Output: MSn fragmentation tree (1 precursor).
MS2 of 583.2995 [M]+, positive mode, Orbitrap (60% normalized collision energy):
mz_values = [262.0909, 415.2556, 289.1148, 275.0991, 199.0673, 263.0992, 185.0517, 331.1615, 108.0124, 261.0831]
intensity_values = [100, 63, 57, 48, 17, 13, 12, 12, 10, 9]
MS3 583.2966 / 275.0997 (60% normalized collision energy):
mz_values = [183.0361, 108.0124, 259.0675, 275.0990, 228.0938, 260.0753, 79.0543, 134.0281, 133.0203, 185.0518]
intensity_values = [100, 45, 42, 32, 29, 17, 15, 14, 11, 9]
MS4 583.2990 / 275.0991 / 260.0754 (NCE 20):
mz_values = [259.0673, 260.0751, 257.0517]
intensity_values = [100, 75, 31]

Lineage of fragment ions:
C37H44O4P+, minus C18H28O4 gives C19H16P+, minus CH3 gives C18H13P+
{"formula": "C37H44O4P+", "smiles": "COc1cc(C(=O)OCCCCCCCCCCC[P+](c2ccccc2)(c2ccccc2)c2ccccc2)ccc1O"}
